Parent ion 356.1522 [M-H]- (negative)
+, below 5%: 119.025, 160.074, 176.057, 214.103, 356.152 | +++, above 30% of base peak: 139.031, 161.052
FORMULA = C18H20FN5O2
FRAGMENTS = 161.052 C9H6FN2-; 139.031 C6H4FN2O-
RDBE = 11
SMILES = Cn1nccc1C1C(NC(=O)c2ccc(F)cn2)CCC(=O)N1C1CC1
INSTRUMENT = Bruker timsTOF Pro 2
COLLISION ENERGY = 40 eV
CCS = 183.8
